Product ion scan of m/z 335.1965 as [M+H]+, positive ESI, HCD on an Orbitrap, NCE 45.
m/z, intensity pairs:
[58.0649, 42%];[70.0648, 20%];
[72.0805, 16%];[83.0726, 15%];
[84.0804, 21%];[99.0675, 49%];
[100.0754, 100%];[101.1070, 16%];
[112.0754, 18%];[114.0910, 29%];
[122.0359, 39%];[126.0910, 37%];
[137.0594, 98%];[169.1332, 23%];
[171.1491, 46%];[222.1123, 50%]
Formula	C18H26N2O4
Smiles	COc1ccccc1OCC(=O)N1CCCN(C2CCOC2)CC1
